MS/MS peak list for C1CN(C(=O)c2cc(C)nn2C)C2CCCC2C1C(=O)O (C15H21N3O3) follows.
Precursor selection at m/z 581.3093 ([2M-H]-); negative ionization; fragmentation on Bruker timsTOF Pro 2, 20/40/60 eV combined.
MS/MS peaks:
[m/z 95.061 (29); m/z 246.161 (177); m/z 290.151 (999)]
